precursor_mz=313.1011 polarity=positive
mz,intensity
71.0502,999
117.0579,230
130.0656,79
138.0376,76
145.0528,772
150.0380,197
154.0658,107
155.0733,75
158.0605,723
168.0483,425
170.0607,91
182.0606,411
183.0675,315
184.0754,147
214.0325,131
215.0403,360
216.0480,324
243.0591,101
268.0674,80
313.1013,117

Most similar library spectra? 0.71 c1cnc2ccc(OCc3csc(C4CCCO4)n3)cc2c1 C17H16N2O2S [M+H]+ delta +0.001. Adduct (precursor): [M+H]+. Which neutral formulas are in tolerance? C25H12 (-0.2 ppm), C12H19F3N2S2 (-1.1 ppm), C17H16N2O2S (+1.8 ppm), C10H17FN2O8 (-9.8 ppm); 58 CHNOPSFCl formulas within 10 ppm. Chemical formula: C17H16N2O2S. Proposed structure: c1cc(OCc2csc(C3CCCO3)n2)c2cccnc2c1. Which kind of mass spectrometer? Bruker timsTOF Pro 2. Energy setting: 40 eV. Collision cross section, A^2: 175.8.
